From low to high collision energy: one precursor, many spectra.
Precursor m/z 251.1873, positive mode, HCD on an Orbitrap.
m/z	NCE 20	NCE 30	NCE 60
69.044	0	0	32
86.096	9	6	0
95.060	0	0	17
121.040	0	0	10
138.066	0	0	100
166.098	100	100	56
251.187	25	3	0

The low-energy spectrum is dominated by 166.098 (C8H12N3O+), the high-energy spectrum by 138.066 (C6H8N3O+).
1. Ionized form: [M+H]+
2. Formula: C13H22N4O
3. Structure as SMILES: CCN(C(=O)Nc1c(C)nn(CC)c1C)C1CC1
